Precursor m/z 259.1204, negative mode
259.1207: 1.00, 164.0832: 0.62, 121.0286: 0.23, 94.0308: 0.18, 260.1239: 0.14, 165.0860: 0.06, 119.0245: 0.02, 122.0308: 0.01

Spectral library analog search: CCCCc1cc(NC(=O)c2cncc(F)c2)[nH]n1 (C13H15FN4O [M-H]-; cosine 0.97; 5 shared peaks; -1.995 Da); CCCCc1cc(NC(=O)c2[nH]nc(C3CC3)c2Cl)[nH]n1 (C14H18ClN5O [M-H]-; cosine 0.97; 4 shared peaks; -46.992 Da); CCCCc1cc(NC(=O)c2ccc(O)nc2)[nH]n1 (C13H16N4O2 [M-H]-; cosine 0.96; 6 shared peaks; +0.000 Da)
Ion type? [M-H]-
Candidate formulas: C13H16N4O2 (+1.3 ppm), C8H19F3N4S (-2.2 ppm), C10H17FN4O3 (-3.0 ppm), C11H21N2O3P (-5.0 ppm), C7H18F2N4O4 (-7.4 ppm); 11 CHNOPSFCl formulas within 10 ppm
Elemental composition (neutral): C13H16N4O2
What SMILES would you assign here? CCCCc1cc(NC(=O)c2cncc(O)c2)[nH]n1
Identify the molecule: N-(3-butyl-1H-pyrazol-5-yl)-5-hydroxypyridine-3-carboxamide
MS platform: Bruker timsTOF Pro 2
CE: 20/40/60 eV combined
Collision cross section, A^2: 166.7
